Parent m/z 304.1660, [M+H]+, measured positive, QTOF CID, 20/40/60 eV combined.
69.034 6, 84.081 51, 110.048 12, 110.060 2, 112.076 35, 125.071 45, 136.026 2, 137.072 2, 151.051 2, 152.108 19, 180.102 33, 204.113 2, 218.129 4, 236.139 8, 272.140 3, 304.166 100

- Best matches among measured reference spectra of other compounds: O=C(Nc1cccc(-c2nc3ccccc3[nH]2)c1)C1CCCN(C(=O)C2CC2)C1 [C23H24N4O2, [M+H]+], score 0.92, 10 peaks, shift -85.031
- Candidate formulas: C9H21N9OS (-0.8 ppm), C16H21N3O3 (+1.4 ppm), C14H23F2N3S (+2.1 ppm), C9H18FN9O2 (+6.5 ppm); 20 CHNOPSFCl formulas within 10 ppm
- what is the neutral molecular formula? C16H21N3O3
- Resolved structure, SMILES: C1CCC(C(=O)Nc2cnccc2OC)CN1C(=O)C1CC1
